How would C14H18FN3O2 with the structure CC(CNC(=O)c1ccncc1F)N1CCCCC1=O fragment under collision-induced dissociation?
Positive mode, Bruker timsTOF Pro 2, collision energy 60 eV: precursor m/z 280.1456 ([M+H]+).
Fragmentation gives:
69.015:6, 70.067:3 (C4H8N+), 76.019:18, 80.051:2, 82.067:10 (C5H8N+), 84.081:5 (C5H10N+), 96.025:100 (C5H3FN+), 96.082:15 (C6H10N+), 100.077:8 (C5H10NO+), 110.097:3 (C7H12N+), 112.113:36 (C7H14N+), 124.020:97 (C6H3FNO+), 133.076:2 (C8H9N2+), 139.124:6 (C8H15N2+), 140.108:45 (C8H14NO+)
CCS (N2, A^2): 162.8
